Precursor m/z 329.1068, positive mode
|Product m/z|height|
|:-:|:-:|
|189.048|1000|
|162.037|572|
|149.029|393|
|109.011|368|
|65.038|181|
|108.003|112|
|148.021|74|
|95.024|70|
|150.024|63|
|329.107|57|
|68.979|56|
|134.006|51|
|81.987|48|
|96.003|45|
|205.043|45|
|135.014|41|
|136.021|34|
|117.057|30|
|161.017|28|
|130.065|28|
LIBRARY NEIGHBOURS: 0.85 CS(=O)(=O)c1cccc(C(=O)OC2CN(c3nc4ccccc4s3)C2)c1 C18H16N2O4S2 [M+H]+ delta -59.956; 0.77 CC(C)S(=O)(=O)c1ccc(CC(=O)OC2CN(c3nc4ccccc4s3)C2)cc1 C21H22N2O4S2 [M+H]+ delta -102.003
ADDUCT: [M+H]+
NEUTRAL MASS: 328.0994
FORMULA: C16H16N4O2S
GROUPS: ester; benzene ring; pyrazole; thiazole
SMILES: CCn1nccc1C(=O)OC1CN(c2nc3ccccc3s2)C1
INSTRUMENT: Orbitrap ID-X, MSn scans merged into one pseudo-MS2
COLLISION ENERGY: stepped or merged NCE 20/30/40/60
